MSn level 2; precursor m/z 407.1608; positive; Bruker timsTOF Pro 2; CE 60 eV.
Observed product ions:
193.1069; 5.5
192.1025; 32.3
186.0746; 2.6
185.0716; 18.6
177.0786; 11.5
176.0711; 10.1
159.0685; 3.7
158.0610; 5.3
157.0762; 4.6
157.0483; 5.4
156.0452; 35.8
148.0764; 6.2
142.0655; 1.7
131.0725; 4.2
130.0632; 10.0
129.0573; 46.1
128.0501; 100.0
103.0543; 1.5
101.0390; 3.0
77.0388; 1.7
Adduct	[M+H]+
Formula	C23H22N2O5
Smiles	COc1cc2c(cc1OC)C(CC(=O)O)N(C(=O)c1cncc3ccccc13)CC2
